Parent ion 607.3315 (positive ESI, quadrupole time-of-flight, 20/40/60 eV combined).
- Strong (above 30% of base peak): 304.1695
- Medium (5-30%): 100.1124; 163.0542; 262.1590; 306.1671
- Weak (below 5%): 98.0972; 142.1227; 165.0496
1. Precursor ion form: [2M+H]+
2. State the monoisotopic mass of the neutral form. 303.1617
3. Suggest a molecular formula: C13H25N3O3S
4. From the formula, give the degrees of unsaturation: 3
5. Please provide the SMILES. CC(=O)N1CCCN(S(=O)(=O)N2CCC(C)CC2)CC1
6. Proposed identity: 1-{4-[(4-methylpiperidin-1-yl)sulfonyl]-1,4-diazepan-1-yl}ethan-1-one
